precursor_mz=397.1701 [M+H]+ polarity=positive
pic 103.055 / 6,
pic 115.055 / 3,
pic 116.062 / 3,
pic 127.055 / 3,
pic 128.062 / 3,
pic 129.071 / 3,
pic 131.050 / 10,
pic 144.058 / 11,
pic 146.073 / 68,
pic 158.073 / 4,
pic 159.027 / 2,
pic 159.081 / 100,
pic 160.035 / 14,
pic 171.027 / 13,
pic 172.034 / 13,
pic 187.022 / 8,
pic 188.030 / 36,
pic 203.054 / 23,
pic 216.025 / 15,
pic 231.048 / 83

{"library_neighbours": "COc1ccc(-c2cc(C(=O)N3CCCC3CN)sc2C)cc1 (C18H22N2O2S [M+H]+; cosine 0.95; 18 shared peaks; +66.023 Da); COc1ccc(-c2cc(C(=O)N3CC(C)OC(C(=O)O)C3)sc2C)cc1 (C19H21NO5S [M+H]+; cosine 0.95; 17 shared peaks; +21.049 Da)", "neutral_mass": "396.1620", "formula": "C21H24N4O2S", "fragments": "231.048 C13H11O2S+; 203.054 C12H11OS+; 187.022 C11H7OS+; 172.034 C11H8S+; 171.027 C11H7S+; 160.035 C10H8S+", "smiles": "COc1ccc(-c2cc(C(=O)N3CCN(c4nccn4C)CC3)sc2C)cc1", "instrument": "Bruker timsTOF Pro 2", "collision_energy": "60 eV", "ccs": "201.1"}
